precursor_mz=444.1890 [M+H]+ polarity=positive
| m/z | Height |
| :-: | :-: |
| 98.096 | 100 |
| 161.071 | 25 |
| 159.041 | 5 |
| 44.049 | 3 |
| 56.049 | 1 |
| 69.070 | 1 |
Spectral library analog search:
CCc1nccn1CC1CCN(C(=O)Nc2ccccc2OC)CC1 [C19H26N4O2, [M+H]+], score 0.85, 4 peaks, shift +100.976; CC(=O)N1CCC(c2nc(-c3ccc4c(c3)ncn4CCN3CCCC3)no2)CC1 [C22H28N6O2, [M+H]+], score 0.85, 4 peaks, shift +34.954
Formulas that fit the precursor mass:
C24H24F3N3O2 (-0.8 ppm), C15H30ClF4N3O5 (+1.6 ppm), C21H31ClFN3O2S (+1.7 ppm), C12H30N9O5PS (-2.5 ppm), C10H29F3N9O3PS (+3.0 ppm); 81 CHNOPSFCl formulas within 5 ppm
What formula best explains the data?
C24H24F3N3O2
Assign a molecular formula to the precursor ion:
C24H25F3N3O2+
Top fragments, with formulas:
161.071 C9H9N2O+; 159.041 C8H6F3+; 98.096 C6H12N+
Sum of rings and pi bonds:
13
Which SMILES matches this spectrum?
Cc1nc2ccccc2c(=O)n1CC1CCN(C(=O)Cc2cccc(C(F)(F)F)c2)CC1
MS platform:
Orbitrap ID-X
Energy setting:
60% (normalized)
